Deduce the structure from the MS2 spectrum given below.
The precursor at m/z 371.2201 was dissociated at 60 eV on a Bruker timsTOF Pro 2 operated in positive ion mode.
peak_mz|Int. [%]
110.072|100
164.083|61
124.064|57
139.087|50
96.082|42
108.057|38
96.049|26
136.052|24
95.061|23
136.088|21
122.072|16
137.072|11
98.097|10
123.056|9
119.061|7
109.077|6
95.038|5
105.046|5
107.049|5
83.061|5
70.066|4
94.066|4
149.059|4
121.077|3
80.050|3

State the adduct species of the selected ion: [M+H]+. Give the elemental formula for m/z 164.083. C8H10N3O+. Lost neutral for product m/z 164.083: C11H17N3O. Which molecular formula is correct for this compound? C19H26N6O2. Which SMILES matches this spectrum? CN(C)c1ncccc1OC1CCN(C2CCN(c3cnn(C)c3)C2=O)C1.
